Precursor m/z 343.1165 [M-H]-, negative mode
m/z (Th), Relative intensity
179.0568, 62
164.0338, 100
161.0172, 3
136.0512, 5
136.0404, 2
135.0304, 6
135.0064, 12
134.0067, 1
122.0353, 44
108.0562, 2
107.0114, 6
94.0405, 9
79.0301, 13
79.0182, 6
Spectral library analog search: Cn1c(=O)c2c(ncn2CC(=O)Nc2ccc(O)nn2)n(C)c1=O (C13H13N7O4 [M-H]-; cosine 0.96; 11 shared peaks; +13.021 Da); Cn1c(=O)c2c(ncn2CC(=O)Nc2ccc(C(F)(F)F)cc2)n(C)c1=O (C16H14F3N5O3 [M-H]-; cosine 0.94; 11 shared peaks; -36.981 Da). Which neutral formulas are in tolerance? C15H16N6O4 (+1.4 ppm), C20H18F2O3 (+4.0 ppm), C11H24N2O8S (-4.5 ppm), C11H22ClFN4O5 (-7.3 ppm); 78 CHNOPSFCl formulas within 10 ppm. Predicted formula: C15H16N6O4. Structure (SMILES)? COc1cccc(NC(=O)Cn2cnc3c2c(=O)n(C)c(=O)n3C)n1. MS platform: Bruker timsTOF Pro 2. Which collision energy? 60 eV. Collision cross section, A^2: 194.8.
